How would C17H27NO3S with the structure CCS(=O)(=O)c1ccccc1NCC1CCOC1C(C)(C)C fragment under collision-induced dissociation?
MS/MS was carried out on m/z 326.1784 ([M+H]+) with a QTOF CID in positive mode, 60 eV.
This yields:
LARGE, above 30% of base peak: [124.022 [C6H6NS+], 80.050 [C5H6N+], 119.037, 109.011 [C6H5S+], 92.050 [C6H6N+], 134.006 [C7H4NS+], 140.017 [C6H6NOS+]]
MEDIUM, 5-30%: [152.017 [C7H6NOS+]]
Collision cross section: 175.4
